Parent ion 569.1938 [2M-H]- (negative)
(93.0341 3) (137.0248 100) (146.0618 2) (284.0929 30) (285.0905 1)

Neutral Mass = 285.1001
Formula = C16H15NO4
Fragments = 284.0929 C16H14NO4-; 137.0248 C7H5O3-; 93.0341 C6H5O-
Smiles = CC(OC(=O)c1cccc(O)c1)C(=O)Nc1ccccc1
Name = 1-(phenylcarbamoyl)ethyl 3-hydroxybenzoate
Instrument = Bruker timsTOF Pro 2
Collision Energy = 40 eV
Ccs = 233.6
